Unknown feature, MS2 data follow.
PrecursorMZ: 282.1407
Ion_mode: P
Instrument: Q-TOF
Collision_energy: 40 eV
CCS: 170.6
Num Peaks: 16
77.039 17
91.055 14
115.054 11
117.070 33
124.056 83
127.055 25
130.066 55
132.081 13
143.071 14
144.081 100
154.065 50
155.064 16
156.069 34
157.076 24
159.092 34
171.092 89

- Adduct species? [M+H]+
- Give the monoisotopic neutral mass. 281.1328
- Precursor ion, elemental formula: C17H17FN3+
- Peak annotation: 171.092 C11H11N2+, 159.092 C10H11N2+, 157.076 C10H9N2+, 156.069 C10H8N2+, 154.065 C11H8N+, 124.056 C7H7FN+, 91.055 C7H7+, 77.039 C6H5+
- Label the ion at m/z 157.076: C10H9N2+
- Seeing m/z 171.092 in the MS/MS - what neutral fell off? C6H6FN
- Diagnostic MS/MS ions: 77.039 = phenyl
- Neutral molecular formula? C17H16FN3
- How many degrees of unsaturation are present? 11
- Anyone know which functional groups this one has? aniline nitrogen, benzene ring, pyrazole, aryl fluoride
- In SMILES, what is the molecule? Cc1ccc(-c2n[nH]cc2CNc2ccccc2F)cc1
